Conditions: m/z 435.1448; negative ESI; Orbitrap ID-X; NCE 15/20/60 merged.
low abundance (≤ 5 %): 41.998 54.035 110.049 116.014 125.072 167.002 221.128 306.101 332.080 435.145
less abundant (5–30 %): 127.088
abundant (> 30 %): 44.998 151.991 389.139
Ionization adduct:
[M+HCOO]-
Formula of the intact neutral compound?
C19H23ClN4O3
Annotation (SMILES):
CN(CC(=O)NC1CC1)C(=O)C1CCN(c2noc3ccc(Cl)cc23)CC1
